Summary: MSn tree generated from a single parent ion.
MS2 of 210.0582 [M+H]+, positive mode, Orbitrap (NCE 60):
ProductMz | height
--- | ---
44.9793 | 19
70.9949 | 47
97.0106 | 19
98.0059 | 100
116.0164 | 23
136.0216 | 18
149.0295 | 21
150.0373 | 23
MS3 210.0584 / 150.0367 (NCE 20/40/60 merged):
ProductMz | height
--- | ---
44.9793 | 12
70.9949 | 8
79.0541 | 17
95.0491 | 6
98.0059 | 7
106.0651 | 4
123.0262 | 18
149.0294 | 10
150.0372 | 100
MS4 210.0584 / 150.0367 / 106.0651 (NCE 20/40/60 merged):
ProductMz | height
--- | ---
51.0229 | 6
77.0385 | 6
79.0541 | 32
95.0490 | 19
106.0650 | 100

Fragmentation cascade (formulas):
C10H12NO2S+, minus C2H4O2 gives C8H8NS+, minus CS gives C7H8N+
Question: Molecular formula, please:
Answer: C10H11NO2S
Question: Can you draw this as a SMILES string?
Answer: O=C(O)C1C2CCC1(c1cscn1)C2
